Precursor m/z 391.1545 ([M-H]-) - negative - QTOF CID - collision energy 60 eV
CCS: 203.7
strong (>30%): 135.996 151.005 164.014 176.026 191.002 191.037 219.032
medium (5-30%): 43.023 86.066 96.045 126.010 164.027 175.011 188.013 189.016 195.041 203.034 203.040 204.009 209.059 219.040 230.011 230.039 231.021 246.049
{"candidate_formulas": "C19H25ClN4O3 (+0.7 ppm), C13H29FN2O8S (-2.8 ppm), C18H30Cl2N2O3 (-4.0 ppm); 124 CHNOPSFCl formulas within 10 ppm", "formula": "C19H25ClN4O3", "smiles": "CCOCC1CN(C(=O)Nc2cnn(-c3ccc(Cl)cc3)c2CC)CCO1"}
